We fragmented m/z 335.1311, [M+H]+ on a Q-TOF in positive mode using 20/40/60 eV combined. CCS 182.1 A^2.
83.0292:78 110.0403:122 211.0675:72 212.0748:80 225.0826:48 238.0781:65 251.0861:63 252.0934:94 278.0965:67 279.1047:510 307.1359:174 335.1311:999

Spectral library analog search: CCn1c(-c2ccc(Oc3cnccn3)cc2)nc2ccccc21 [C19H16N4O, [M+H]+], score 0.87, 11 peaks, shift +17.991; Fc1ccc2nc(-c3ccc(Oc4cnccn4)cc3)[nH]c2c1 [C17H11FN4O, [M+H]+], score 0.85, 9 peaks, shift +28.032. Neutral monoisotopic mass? 334.1230. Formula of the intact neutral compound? C19H15FN4O. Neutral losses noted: CO (carbon monoxide) to 307.1359. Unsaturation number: 14. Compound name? 1-ethyl-6-fluoro-2-[4-(pyrazin-2-yloxy)phenyl]-1H-1,3-benzodiazole. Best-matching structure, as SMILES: CCn1c(-c2ccc(Oc3cnccn3)cc2)nc2ccc(F)cc21.
